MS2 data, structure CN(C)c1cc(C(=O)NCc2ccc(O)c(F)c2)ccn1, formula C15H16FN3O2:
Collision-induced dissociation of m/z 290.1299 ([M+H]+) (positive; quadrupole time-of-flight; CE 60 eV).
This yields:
77.0394/441,78.0353/148,79.0419/171 C5H5N+,80.0497/603 C5H6N+,93.0487/262,94.0656/148 C6H8N+,105.0362/321,106.0292/93 C6H4NO+,
107.0611/823,121.0402/92 C6H5N2O+,121.0766/355,122.0481/745,122.0843/554 C7H10N2+,123.0560/676,125.0404/1000 C7H6FO+,148.0878/129,
150.0670/361,151.0754/259,164.0826/213,166.0984/297
Ion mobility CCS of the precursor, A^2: 176.6
